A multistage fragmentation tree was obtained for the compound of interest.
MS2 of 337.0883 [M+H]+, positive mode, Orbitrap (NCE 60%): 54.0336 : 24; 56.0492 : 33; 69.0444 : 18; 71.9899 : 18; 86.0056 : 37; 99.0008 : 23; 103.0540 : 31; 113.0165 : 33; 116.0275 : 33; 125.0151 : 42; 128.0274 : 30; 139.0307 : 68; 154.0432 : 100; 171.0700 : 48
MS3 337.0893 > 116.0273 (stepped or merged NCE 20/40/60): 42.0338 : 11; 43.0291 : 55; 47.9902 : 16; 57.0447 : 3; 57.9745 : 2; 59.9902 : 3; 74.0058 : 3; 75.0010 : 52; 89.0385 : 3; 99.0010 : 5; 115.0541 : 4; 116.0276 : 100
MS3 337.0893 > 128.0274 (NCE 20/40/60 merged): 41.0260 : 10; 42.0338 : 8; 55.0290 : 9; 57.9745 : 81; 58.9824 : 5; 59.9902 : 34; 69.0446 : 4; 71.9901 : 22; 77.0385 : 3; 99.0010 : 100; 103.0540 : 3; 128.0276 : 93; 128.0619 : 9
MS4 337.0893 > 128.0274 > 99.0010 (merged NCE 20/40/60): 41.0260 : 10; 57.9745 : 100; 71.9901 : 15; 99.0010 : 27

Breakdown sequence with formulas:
C15H18ClN4OS+ -(C12H12ClNO)-> C3H6N3S+
C15H18ClN4OS+ -(C11H12ClNO)-> C4H6N3S+ -(CH3N)-> C3H3N2S+
FORMULA: C15H17ClN4OS
SMILES: Cc1nnc(N2CC(NC(=O)CCc3cccc(Cl)c3)C2)s1
